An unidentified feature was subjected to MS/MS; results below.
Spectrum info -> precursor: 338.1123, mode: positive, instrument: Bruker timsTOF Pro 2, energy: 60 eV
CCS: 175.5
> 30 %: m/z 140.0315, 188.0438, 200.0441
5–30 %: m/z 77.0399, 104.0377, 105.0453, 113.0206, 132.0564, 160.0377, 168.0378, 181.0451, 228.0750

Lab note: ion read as [M+H]+, so M = 338.1123 - 1.0073 = 337.1050 Da.
71 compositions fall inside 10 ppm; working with C16H14F3N3O2 (+3.6 ppm; RDBE 10).
The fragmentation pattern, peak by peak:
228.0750 C10H9F3N3+, loss of C6H6O2
200.0441 C8H5F3N3+, loss of C8H10O2
188.0438 C7H5F3N3+, loss of C9H10O2
Everything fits 1-phenoxy-3-[3-(trifluoromethyl)-1H-pyrazolo[4,3-c]pyridin-1-yl]propan-2-ol, C16H14F3N3O2, SMILES c1cccc(OCC(O)Cn2nc(C(F)(F)F)c3cnccc32)c1.
